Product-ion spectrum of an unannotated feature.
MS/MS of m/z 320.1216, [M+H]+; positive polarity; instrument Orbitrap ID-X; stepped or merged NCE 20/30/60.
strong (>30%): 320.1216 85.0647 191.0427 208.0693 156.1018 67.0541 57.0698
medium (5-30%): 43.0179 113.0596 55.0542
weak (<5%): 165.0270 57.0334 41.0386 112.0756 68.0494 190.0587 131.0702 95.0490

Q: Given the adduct [M+H]+, what is the neutral mass? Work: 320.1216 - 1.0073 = 319.1143 Da.
Accurate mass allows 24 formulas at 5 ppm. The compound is C13H16F3N3O3 (-0.2 ppm, 6 rings plus double bonds).
Key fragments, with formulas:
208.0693 C7H9F3N3O+, loss of C6H8O2
191.0427 C7H6F3N2O+, loss of C6H11NO2
156.1018 C8H14NO2+, loss of C5H3F3N2O
85.0647 C5H9O+, loss of C8H8F3N3O2
67.0541 C5H7+, loss of C8H10F3N3O3
Annotated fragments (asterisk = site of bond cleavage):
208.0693 *NCCn1nc(C(F)(F)F)ccc1=O
191.0427 *CCn1nc(C(F)(F)F)ccc1=O
156.1018 *CCNC(=O)C1CCOCC1
85.0647 *C1CCOCC1
Final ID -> O=C(NCCn1nc(C(F)(F)F)ccc1=O)C1CCOCC1 | C13H16F3N3O3
